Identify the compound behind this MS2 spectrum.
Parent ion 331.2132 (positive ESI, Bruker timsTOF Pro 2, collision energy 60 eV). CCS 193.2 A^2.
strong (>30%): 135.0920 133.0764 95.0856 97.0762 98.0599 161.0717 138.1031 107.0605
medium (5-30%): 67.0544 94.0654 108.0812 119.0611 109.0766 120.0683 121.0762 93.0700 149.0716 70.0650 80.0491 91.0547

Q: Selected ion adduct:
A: [M+H]+
Q: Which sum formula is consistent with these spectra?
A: C18H26N4O2
Q: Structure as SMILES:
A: Cc1c(C2C(C(=O)NCC3=CCCCC3)CC(=O)N2C)cnn1C
